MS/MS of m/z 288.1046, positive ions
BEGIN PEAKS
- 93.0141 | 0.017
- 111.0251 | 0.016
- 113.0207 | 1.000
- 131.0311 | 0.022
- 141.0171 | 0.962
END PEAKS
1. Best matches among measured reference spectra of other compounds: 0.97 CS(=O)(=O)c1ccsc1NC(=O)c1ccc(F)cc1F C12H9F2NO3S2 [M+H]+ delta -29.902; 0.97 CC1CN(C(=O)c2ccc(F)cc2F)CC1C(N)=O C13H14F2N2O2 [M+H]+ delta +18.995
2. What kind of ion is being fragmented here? [M+H]+
3. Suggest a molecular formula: C13H15F2NO4
4. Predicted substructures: ester, amide, alcohol, benzene ring, aryl fluoride
5. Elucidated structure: c1c(F)ccc(C(=O)NCC(C)(O)C(=O)OCC)c1F
6. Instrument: Bruker timsTOF Pro 2
7. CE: 60 eV
8. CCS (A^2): 158.5
